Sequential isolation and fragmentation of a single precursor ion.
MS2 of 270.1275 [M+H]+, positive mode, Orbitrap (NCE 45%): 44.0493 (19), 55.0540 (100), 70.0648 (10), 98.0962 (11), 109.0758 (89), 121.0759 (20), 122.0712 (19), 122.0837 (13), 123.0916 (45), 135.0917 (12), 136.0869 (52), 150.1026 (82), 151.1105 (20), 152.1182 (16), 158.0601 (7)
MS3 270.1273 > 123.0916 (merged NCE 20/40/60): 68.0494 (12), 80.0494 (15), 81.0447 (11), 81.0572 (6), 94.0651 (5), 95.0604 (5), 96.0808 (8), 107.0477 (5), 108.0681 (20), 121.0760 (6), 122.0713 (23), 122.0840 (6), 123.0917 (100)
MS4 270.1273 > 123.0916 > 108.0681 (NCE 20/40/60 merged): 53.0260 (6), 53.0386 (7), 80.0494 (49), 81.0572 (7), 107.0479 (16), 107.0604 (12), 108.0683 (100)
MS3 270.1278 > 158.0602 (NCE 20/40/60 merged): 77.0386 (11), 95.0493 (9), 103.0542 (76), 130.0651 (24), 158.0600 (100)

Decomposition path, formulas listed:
C12H20N3O2S+ -(C5H9NO2S)-> C7H11N2+ -(CH3)-> C6H8N2+
Q: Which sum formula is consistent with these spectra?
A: C12H19N3O2S
Q: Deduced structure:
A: C=CCCS(=O)(=O)N1CCCc2c(cnn2C)C1
Q: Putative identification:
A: 5-(but-3-ene-1-sulfonyl)-1-methyl-1H,4H,5H,6H,7H,8H-pyrazolo[4,3-c]azepine
